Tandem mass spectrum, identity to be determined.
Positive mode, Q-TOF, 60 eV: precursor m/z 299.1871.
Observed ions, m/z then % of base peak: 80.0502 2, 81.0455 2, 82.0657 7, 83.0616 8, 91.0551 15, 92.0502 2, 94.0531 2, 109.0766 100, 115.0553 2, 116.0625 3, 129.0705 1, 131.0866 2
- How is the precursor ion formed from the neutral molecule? [M+H]+
- Empirical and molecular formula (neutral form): C17H22N4O
- Predicted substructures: urea; benzene ring; pyrazole
- Predicted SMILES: CC(NC(=O)NCC1CC1c1ccccc1)c1ccn(C)n1
